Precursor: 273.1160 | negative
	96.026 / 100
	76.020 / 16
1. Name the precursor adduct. [M-H]-
2. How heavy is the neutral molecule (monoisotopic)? 274.1230
3. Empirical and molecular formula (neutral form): C14H15FN4O
4. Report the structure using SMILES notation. O=C(NCC1CCc2nccn2C1)c1ccncc1F
5. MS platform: Bruker timsTOF Pro 2
6. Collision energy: 40 eV
7. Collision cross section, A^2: 165.2
